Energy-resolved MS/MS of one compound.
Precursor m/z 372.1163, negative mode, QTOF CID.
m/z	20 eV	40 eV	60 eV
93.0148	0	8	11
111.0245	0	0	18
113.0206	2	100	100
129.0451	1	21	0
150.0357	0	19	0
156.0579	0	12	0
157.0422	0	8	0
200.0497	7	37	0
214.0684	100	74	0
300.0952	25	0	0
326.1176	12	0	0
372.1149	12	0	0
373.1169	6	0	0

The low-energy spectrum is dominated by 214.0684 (C10H10F2NO2-), the high-energy spectrum by 113.0206 (C6H3F2-).
How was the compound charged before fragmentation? [M-H]-
State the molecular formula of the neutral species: C19H17F2N3O3
Connectivity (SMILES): O=C(O)CCN(Cc1cccc(F)c1F)C(=O)Cc1c[nH]c2ncccc12
